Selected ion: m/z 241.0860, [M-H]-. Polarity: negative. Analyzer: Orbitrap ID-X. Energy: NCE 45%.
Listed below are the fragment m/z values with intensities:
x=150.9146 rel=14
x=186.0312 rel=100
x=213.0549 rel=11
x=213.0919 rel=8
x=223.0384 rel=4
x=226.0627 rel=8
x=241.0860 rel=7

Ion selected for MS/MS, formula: C15H13O3-. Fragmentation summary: 226.0627 C14H10O3-; 213.0549 C13H9O3-; 186.0312 C11H6O3-. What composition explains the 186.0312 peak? C11H6O3-. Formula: C15H14O3. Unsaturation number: 9. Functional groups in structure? ketone; benzene ring; prenyl. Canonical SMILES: C(C)(C)=CCC1=C(O)c2ccccc2C(=O)C1=O. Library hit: lapachol. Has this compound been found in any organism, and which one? Tabebuia rosea, Handroanthus impetiginosus, Tectona grandis, Newbouldia laevis and 15 more.
